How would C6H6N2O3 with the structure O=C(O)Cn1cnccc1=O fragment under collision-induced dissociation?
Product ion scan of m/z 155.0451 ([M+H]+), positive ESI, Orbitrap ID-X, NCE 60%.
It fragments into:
42.034:18 43.018:21 53.002:2 58.028:5 70.028:100 97.039:2
